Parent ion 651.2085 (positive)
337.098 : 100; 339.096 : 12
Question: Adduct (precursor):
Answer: [2M+Na]+
Question: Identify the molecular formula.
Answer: C17H18N2O2S
Question: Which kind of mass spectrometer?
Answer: Bruker timsTOF Pro 2
Question: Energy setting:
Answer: 60 eV
Question: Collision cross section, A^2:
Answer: 252.0
